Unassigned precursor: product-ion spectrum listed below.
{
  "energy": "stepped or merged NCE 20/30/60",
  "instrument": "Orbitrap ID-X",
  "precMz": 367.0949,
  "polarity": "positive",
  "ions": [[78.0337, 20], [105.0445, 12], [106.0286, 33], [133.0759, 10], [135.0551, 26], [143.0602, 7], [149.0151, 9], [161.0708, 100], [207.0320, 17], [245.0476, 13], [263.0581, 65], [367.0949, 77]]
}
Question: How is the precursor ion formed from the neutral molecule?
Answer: [M+H]+
Question: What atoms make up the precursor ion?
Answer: C19H16ClN4O2+
Question: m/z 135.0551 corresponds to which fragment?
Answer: C7H7N2O+
Question: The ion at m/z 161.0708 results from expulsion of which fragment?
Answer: C10H7ClN2O
Question: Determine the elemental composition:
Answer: C19H15ClN4O2
Question: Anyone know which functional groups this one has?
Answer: amide; benzene ring; pyridine; aryl chloride
Question: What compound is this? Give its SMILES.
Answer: O=C(c1cccnc1)N1CC(n2nc(-c3ccc(Cl)cc3)ccc2=O)C1
